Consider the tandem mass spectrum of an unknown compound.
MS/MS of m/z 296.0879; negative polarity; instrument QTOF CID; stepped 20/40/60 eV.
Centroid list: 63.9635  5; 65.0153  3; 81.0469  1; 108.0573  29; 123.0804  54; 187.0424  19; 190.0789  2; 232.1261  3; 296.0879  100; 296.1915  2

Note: [M-H]- assumed; M = 296.0879 + 1.0073 = 297.0952 Da.
A 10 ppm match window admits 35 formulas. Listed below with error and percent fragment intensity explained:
C13H16FN3O2S +1.5 ppm, 100%
C10H17F2N3O3S -2.3 ppm, 98%
C8H19N5O3S2 +7.6 ppm, 100%
Candidates C13H16FN3O2S and C8H19N5O3S2 share identical fragment coverage; final call C13H16FN3O2S (+1.5 ppm, RDBE 7).
Reading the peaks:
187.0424 C6H9N3O2S-, loss of C7H6F
63.9635 O2S-, loss of C13H15FN3
Give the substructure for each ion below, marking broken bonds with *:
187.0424 *S(=O)(=O)Nc1ccnn1C(C)C
Our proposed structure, CC(C)n1nccc1NS(=O)(=O)Cc1cccc(F)c1, matches the formula C13H16FN3O2S.
